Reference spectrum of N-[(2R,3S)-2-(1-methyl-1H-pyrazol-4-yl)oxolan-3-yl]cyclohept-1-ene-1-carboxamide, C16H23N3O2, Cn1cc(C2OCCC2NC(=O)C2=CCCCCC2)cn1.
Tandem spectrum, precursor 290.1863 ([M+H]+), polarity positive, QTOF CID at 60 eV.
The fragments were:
strong (>30%): 67.0543 [C5H7+] 93.0696 [C7H9+] 95.0858 [C7H11+]
medium (5-30%): 65.0385 [C5H5+] 77.0389 [C6H5+] 79.0545 [C6H7+] 80.0613 [C6H8+] 91.0546 [C7H7+]
